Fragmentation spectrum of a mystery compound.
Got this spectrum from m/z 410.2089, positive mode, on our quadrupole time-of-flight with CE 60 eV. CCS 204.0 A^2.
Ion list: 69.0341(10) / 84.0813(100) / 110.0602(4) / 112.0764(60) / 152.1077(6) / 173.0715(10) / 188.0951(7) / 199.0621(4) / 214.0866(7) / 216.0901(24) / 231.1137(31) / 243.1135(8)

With [M+H]+ as the ion type, we get M = 410.2089 - 1.0073 = 409.2016.
My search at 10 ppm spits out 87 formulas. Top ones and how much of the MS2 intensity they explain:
C21H32NO5P -0.5 ppm, 100%
C20H28FN3O5 +0.8 ppm, 100%
C23H27N3O4 +3.6 ppm, 100%
Result: C23H27N3O4 (+3.6 ppm, RDBE 12). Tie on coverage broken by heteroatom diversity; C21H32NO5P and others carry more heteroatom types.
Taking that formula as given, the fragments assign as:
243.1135 C14H15N2O2+, loss of C9H13NO2
231.1137 C13H15N2O2+, loss of C10H13NO2
216.0901 C12H12N2O2+, loss of C11H16NO2
214.0866 C13H12NO2+, loss of C10H16N2O2
188.0951 C11H12N2O+, loss of C12H16NO3
173.0715 C10H9N2O+, loss of C13H19NO3
112.0764 C6H10NO+, loss of C17H18N2O3
84.0813 C5H10N+, loss of C18H18N2O4; tetrahydropyridinium (piperidine type)
69.0341 C4H5O+, loss of C19H23N3O3
Fragment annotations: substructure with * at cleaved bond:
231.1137 *Nc1cccc(-c2cc(OC)cc(OC)c2)n1
214.0866 *c1cccc(-c2cc(OC)cc(OC)c2)n1
84.0813 *C1CCCN(*)C1
69.0341 *C(=O)C1CC1
Everything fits COc1cc(OC)cc(-c2cccc(NC(=O)C3CCCN(C(=O)C4CC4)C3)n2)c1, a C23H27N3O4 molecule.
